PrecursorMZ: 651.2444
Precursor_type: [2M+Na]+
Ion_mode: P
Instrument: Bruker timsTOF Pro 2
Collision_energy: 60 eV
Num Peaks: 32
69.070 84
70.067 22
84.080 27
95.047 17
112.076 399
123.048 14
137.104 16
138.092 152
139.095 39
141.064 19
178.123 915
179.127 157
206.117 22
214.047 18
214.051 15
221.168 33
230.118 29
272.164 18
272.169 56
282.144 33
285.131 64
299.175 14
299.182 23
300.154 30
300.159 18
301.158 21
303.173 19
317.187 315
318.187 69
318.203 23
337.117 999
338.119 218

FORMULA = C17H18N2O4
FRAGMENTS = 337.117 C17H18N2NaO4+; 138.092 C8H12NO+
GROUPS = amide; methoxy; benzene ring
SMILES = COc1cccc(NC(=O)CNC(=O)c2ccccc2OC)c1
